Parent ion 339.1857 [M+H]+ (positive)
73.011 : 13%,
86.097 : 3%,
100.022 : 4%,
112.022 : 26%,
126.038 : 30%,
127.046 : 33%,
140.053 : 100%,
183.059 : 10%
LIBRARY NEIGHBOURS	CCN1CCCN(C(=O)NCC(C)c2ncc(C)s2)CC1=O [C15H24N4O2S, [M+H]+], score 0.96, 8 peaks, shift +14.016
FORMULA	C16H26N4O2S
RDBE	6
GROUPS	lactam, urea, thiazole
SMILES	C(=O)(NCC(C)c1ncc(C)s1)N1CCCN(CCC)C(=O)C1
INSTRUMENT	Bruker timsTOF Pro 2
COLLISION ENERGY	60 eV
CCS	177.3
